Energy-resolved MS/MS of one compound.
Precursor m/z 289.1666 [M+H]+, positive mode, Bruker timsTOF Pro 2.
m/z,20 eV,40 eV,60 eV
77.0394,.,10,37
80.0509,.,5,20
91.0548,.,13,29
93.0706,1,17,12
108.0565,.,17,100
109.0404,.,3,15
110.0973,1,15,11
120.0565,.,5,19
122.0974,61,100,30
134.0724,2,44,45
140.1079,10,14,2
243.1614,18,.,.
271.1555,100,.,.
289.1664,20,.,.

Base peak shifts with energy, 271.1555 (C15H19N4O+) first, then 108.0565 (C5H6N3+) at the top of the ramp.
- Major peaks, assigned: 271.1555 C15H19N4O+; 243.1614 C14H19N4+; 140.1079 C8H14NO+; 134.0724 C7H8N3+; 122.0974 C8H12N+; 120.0565 C6H6N3+; 110.0973 C7H12N+; 109.0404 C5H5N2O+
- What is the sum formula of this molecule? C15H20N4O2
- Structure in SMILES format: Cn1cc(-c2cc(CN3CCC(O)(C4CC4)C3)on2)cn1
